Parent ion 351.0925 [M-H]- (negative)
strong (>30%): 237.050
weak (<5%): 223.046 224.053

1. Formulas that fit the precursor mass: C18H16N4O2S (+1.1 ppm), C11H20ClF3N2O5 (-4.3 ppm), C14H16N4O7 (-6.0 ppm), C13H14ClFN8O (+9.8 ppm); 111 CHNOPSFCl formulas within 10 ppm
2. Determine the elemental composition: C18H16N4O2S
3. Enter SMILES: C(=O)(CCSc1nnc(-c2ccccc2)c2ccccc12)NC(N)=O
4. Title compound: {3-[(4-phenylphthalazin-1-yl)sulfanyl]propanoyl}urea
5. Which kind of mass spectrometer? Bruker timsTOF Pro 2
6. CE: 40 eV
7. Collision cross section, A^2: 183.1
